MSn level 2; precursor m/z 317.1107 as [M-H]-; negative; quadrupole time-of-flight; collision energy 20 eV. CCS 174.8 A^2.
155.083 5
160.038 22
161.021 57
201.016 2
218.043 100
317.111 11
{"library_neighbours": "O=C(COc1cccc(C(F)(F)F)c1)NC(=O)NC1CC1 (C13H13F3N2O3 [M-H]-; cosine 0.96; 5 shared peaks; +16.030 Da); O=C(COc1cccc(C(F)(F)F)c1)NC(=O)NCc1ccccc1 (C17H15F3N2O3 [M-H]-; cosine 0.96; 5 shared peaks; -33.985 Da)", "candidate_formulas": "C7H23ClN8S2 (+1.3 ppm), C9H20F2N4O4S (+2.0 ppm), C14H17F3N2O3 (-3.6 ppm); 58 CHNOPSFCl formulas within 10 ppm", "formula": "C14H17F3N2O3", "smiles": "CC(C)(C)NC(=O)NC(=O)COc1cccc(C(F)(F)F)c1"}
